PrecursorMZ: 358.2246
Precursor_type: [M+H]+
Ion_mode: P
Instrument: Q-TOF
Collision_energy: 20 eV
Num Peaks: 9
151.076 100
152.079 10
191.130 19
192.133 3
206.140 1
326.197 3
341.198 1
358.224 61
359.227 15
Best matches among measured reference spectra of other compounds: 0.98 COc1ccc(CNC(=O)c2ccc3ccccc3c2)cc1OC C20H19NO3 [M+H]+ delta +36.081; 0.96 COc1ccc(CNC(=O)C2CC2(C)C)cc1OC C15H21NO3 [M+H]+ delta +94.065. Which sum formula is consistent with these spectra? C19H27N5O2. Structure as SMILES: CNc1cc(N2CCCC2CNCc2ccc(OC)c(OC)c2)ncn1.
